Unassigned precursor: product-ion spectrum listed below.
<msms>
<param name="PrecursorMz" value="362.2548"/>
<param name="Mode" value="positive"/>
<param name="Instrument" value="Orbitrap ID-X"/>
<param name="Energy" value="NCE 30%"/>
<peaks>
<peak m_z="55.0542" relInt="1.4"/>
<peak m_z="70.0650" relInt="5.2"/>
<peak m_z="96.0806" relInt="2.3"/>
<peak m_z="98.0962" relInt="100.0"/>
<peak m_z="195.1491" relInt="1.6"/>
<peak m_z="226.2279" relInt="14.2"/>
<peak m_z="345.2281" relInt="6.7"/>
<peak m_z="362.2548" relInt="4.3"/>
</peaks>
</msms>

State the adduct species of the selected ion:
[M+H]+
Neutral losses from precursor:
H3N (ammonia) to 345.2281
What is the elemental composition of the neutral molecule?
C19H31N5O2
SMILES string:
c1(C(=O)NCCC2CCN(C3CCN(C)CC3)CC2)ccc(C(N)=O)[nH]1
